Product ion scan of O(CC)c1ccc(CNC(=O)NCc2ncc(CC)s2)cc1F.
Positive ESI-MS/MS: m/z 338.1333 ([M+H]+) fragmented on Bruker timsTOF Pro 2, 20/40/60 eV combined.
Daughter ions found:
(65.039 4)
(77.039 8) [C6H5+]
(99.027 21)
(105.034 5) [C7H5O+]
(121.029 9)
(125.040 70) [C7H6FO+]
(126.038 100)
(143.064 46)
(153.072 30) [C9H10FO+]
(169.044 17)
(189.092 4)
(273.135 3)
Ion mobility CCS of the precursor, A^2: 183.3
